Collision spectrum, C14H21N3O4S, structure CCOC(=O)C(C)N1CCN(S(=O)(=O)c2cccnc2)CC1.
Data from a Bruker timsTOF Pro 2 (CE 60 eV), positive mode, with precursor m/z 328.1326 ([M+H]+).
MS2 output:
big peaks (over 30%) at m/z 84.081,113.108.
mid-size peaks (5 to 30%) at m/z 70.066,83.061,84.069,97.077,111.092.
small peaks (up to 5%) at m/z 68.050,69.045,72.081,82.065,109.076.
Collision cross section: 176.2
